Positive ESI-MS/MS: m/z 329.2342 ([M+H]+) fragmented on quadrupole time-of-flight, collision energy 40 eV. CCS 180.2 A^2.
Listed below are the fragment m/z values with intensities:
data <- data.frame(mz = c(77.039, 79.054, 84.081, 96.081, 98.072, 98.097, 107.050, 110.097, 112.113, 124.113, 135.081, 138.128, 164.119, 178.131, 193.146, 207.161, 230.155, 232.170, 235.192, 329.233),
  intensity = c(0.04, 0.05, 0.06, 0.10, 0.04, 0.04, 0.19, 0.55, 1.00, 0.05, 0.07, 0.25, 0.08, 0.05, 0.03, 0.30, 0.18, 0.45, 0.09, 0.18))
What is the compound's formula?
C19H28N4O
Output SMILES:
n1c(C)nn(CC2CCCN(CCCOc3ccccc3)C2)c1C
